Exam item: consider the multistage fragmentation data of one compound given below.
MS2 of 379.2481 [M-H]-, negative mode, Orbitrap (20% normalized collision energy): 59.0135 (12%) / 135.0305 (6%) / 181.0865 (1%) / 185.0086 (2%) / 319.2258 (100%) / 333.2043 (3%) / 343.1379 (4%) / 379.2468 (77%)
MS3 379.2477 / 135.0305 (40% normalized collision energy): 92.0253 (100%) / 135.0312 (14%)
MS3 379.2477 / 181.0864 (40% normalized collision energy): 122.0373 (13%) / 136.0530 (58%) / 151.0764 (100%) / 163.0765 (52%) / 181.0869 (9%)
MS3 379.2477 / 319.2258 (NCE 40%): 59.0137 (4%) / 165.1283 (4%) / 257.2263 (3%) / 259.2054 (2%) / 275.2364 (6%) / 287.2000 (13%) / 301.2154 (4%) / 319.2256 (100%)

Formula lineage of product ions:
C22H35O5-, minus C12H22O2 gives C10H13O3-
C22H35O5-, minus C2H4O2 gives C20H31O3-
{"formula": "C22H36O5", "class": "Lipids and lipid-like molecules > Prenol lipids > Diterpenoids", "smiles": "CC(=O)OC1C(O)C(C)=C(CCC(C)CC(=O)O)C2(C)CCCC(C)(C)C12"}
